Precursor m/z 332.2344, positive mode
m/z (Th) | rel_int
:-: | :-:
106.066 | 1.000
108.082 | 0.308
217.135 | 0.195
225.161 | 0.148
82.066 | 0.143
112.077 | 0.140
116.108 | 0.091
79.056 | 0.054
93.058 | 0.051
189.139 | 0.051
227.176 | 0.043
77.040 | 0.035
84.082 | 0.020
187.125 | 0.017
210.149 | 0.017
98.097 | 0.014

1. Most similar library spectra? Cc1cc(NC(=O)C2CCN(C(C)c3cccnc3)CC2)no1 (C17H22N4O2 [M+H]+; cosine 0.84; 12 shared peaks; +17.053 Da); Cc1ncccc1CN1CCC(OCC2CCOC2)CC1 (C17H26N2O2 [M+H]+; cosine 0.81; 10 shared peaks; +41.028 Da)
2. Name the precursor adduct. [M+H]+
3. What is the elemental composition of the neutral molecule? C19H29N3O2
4. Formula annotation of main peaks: 217.135 C13H17N2O+; 108.082 C7H10N+; 106.066 C7H8N+
5. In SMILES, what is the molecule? Cc1ncccc1CN1CCC(C(=O)N2CC(C)OC(C)C2)CC1
6. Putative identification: 2,6-dimethyl-4-{1-[(2-methylpyridin-3-yl)methyl]piperidine-4-carbonyl}morpholine
7. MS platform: Bruker timsTOF Pro 2
8. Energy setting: 40 eV
9. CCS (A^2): 184.8
